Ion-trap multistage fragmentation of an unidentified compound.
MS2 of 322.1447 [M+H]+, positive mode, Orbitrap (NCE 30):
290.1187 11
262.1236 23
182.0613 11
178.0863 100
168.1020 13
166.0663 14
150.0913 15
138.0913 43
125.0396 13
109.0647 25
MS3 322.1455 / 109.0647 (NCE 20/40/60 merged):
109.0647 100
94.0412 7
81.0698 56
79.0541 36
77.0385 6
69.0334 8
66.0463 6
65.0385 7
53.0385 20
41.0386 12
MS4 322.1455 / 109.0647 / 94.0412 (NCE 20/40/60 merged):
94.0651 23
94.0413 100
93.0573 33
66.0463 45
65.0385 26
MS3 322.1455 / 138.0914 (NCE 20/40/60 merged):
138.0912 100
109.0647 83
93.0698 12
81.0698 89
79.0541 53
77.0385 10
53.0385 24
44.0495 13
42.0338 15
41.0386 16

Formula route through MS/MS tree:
C17H21FNO4+, minus C10H12FNO3 gives C7H9O+, minus CH3 gives C6H6O+
C17H21FNO4+, minus C9H9FO3 gives C8H12NO+
- Anyone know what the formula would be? C17H20FNO4
- Annotated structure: COC(=O)C1CC12CCN(C(=O)COc1ccc(F)cc1)CC2
